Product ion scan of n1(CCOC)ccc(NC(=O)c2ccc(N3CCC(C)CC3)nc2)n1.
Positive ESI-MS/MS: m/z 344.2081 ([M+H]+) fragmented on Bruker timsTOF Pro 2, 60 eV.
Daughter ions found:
78.034|344 <C5H4N+>
80.050|115 <C5H6N+>
93.045|49 <C5H5N2+>
95.061|67 <C5H7N2+>
98.097|503 <C6H12N+>
105.045|71 <C6H5N2+>
106.065|56
107.061|436 <C6H7N2+>
121.040|83 <C6H5N2O+>
133.040|155 <C7H5N2O+>
133.076|167 <C8H9N2+>
136.049|127
147.092|124 <C9H11N2+>
148.113|95
175.124|221 <C11H15N2+>
177.139|131 <C11H17N2+>
198.079|79 <C10H8N5+>
203.119|999 <C12H15N2O+>
256.119|156 <C13H14N5O+>
